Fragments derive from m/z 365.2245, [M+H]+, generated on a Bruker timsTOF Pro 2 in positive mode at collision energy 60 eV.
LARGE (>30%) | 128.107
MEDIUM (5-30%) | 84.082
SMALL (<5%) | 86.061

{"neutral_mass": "364.2162", "precursor_ion": "C20H30FN2O3+", "formula": "C20H29FN2O3", "smiles": "COc1cccc(C2CCN(C(=O)C(C)(C)N3CCOCC3)CC2)c1F", "name": "1-[4-(2-fluoro-3-methoxyphenyl)piperidin-1-yl]-2-methyl-2-(morpholin-4-yl)propan-1-one"}
